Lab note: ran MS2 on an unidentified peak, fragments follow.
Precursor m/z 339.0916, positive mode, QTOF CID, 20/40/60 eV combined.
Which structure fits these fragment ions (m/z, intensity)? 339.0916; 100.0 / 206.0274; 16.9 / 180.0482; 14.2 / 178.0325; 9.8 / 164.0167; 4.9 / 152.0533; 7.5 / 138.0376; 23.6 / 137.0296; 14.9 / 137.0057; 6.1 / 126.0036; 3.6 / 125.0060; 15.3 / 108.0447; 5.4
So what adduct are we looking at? [M+H]+. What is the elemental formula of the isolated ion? C17H15N4O2S+. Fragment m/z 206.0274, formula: C10H8NO2S+. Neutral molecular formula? C17H14N4O2S. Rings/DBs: 13. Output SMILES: Cc1ccc(-c2nc(C)c(C(=O)Nc3ccc4c[nH]nc4c3)s2)o1. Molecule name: N-(2H-indazol-6-yl)-4-methyl-2-(5-methylfuran-2-yl)-1,3-thiazole-5-carboxamide.
